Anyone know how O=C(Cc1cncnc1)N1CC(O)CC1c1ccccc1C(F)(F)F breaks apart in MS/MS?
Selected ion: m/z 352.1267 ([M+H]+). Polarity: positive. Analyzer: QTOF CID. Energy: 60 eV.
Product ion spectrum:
93.0453 506 C5H5N2+
94.0528 641 C5H6N2+
121.0398 999 C6H5N2O+
127.0546 278 C10H7+
133.0453 573 C9H6F+
147.0608 276
154.0661 366
177.0510 297 C11H7F2+
